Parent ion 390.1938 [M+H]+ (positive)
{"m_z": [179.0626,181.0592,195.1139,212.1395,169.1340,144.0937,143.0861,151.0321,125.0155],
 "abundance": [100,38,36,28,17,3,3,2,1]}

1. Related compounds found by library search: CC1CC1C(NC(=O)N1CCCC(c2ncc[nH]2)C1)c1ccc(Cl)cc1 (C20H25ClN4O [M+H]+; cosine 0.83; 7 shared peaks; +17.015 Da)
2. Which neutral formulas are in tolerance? C21H28ClN3O2 (-1.2 ppm), C13H30Cl2FN7O (-2.0 ppm), C22H31NOS2 (+4.7 ppm), C11H25F2N7O6 (+7.9 ppm), C14H22F3N9O (-8.8 ppm); 78 CHNOPSFCl formulas within 10 ppm
3. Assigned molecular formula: C21H28ClN3O2
4. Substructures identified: lactam, urea, benzene ring, piperidine, aryl chloride
5. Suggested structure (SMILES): CC1CC1C(NC(=O)N1CCCCC1C1CNC(=O)C1)c1ccc(Cl)cc1
6. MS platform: Bruker timsTOF Pro 2
7. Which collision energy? 20 eV
8. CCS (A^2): 191.7
